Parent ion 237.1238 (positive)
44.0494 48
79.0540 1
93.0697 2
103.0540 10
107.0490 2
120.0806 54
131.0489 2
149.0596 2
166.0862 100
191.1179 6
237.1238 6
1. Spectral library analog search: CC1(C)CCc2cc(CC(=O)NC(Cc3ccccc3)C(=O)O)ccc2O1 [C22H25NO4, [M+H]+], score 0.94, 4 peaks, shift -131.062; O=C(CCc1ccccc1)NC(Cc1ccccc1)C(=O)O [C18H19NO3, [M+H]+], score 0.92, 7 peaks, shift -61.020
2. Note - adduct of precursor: [M+H]+
3. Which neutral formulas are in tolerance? C12H16N2O3 (+1.8 ppm), C10H18F2N2S (+2.7 ppm), C9H17FN2O4 (-3.0 ppm)
4. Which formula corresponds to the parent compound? C12H16N2O3
5. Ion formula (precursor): C12H17N2O3+
6. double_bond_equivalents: 6
7. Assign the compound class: Amino acids, peptides, and analogues
8. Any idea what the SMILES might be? CC(N)C(=O)NC(Cc1ccccc1)C(=O)O
9. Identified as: Ala-phe
10. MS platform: Orbitrap ID-X
11. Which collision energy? stepped or merged NCE 15/20/60
